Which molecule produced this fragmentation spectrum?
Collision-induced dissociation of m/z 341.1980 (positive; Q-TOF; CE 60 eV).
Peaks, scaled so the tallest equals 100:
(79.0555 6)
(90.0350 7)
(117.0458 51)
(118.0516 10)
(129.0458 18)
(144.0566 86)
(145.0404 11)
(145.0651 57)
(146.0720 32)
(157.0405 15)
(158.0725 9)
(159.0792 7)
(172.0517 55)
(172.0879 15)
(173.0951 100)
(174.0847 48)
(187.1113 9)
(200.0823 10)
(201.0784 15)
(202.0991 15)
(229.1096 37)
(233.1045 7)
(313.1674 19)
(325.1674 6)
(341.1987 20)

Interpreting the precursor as [M+H]+ gives M = 341.1980 - 1.0073, i.e. 340.1907 Da.
Candidates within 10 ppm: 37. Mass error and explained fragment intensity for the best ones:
C12H24N10S +0.3 ppm, 69%
C19H24N4O2 +2.3 ppm, 91%
C14H25ClN8 +4.9 ppm, 70%
C12H21FN10O +6.9 ppm, 78%
C17H23F3N4 +9.5 ppm, 85%
A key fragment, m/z 172.0517, matches C9H6N3O+ derived from C19H24N4O2 and has no counterpart in C17H23F3N4.
Best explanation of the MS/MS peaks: C19H24N4O2 (+2.3 ppm, RDBE 10).
Assign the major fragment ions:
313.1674 C17H21N4O2+, loss of ethylene (C2H4)
229.1096 C12H13N4O+, loss of C7H12O
172.0517 C9H6N3O+, loss of C10H19NO
146.0720 C8H8N3+, loss of C11H17NO2
144.0566 C8H6N3+, loss of C11H19NO2
Substructure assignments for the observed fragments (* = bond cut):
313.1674 *Nc1ncnc2cc(C(=O)N3CCOC4(CCCC4)C3)ccc12
172.0517 *Nc1ncnc2cc(C(*)=O)ccc12
146.0720 *Nc1ncnc2cc(*)ccc12
144.0566 *Nc1ncnc2cc(*)ccc12
Conclusion: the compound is c12ccc(C(=O)N3CCOC4(CCCC4)C3)cc1ncnc2NCC, formula C19H24N4O2.
